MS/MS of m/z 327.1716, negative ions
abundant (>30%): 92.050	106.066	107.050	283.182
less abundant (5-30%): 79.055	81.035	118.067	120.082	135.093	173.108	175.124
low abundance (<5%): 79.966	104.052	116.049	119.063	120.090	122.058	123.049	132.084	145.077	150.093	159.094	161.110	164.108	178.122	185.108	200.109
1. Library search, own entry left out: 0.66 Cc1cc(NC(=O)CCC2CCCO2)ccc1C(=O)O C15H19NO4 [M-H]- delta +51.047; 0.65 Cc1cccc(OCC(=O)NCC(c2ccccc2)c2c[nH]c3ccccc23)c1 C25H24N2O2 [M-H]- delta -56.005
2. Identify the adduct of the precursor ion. [M-H]-
3. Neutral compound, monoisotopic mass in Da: 328.1787
4. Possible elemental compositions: C19H24N2O3 (+0.6 ppm), C13H26F2N2O5 (-6.4 ppm), C17H23F3N2O (+8.0 ppm); 37 CHNOPSFCl formulas within 10 ppm
5. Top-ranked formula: C19H24N2O3
6. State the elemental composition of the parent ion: C19H23N2O3-
7. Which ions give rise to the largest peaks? 283.182 C18H23N2O-; 107.050 C7H7O-; 106.066 C7H8N-; 92.050 C6H6N-; 81.035 C5H5O-
8. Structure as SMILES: Cc1cc(C(C)N2CCN(c3ccccc3)C(C)C2)oc1C(=O)O
9. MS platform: Bruker timsTOF Pro 2
10. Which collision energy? 40 eV
11. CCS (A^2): 188.6
